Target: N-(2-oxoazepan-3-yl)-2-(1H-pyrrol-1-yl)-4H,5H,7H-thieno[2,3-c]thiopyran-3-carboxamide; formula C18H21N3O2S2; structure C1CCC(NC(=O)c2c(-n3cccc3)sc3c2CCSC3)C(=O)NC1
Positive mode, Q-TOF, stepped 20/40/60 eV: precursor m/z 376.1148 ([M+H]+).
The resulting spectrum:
(248.0203,100%) C12H10NOS2+
(202.0328,22%) C11H8NOS+
(180.9784,19%) C8H5OS2+
(129.1033,14%) C6H13N2O+
(376.1153,11%) C18H22N3O2S2+
(152.9835,11%) C7H5S2+
(250.0168,10%)
(174.0379,9%) C10H8NS+
(186.0374,8%) C11H8NS+
(187.0450,7%) C11H9NS+
(84.0812,7%) C5H10N+
(154.0657,4%)
(215.0403,4%) C12H9NOS+
(173.0300,3%) C10H7NS+
(155.0791,3%)
(188.0299,3%)
(130.0659,3%)
CCS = 186.4
